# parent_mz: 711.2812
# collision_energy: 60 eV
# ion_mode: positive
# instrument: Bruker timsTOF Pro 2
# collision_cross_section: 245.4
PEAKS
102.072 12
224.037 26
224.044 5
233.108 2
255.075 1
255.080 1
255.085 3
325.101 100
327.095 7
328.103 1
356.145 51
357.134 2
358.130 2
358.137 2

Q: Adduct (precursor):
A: [2M+H]+
Q: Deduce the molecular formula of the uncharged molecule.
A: C16H22FN3O3S
Q: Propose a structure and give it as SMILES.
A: CNCC1CC(F)CN1C(=O)c1cccc(N2CCCS2(=O)=O)c1
